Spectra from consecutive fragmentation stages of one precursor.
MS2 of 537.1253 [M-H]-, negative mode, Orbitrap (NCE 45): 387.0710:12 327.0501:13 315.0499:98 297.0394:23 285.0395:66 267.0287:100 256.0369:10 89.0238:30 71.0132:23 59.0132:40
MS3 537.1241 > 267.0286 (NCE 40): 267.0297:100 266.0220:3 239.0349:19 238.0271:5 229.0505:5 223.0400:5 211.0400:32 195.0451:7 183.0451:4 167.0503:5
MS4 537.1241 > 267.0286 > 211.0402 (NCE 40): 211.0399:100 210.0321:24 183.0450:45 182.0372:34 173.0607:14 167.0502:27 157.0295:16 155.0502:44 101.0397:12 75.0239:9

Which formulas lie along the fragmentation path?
C24H25O14- -(C9H18O9)-> C15H7O5- -(C2O2)-> C13H7O3-
Question: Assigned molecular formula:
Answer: C24H26O14
Question: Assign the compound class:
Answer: Benzopyrans
Question: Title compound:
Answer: Sibiricaxanthone B
Question: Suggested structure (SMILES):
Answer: O=c1c2cc(O)ccc2oc2cc(O)c(C3OC(CO)C(O)C(O)C3OC3OCC(O)(CO)C3O)c(O)c12
Question: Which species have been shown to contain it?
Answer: Polygala sibirica, Polygala tenuifolia
